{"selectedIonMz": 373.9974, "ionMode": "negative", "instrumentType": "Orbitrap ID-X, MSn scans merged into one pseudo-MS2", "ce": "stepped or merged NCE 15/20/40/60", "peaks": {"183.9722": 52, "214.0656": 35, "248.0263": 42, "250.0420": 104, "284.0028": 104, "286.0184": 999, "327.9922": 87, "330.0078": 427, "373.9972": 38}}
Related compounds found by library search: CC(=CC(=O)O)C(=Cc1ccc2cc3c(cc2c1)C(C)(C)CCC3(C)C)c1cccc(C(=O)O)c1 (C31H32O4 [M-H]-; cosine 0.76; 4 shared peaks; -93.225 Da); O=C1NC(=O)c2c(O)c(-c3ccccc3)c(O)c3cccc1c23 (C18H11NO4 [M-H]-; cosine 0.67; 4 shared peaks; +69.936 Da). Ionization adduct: [M-H]-. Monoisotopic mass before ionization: 375.0065. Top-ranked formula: C18H11Cl2NO4. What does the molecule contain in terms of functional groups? carboxylic acid; benzene ring; indole; aryl chloride. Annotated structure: O=C(O)C(=Cc1c(C(=O)O)[nH]c2cc(Cl)cc(Cl)c12)c1ccccc1.
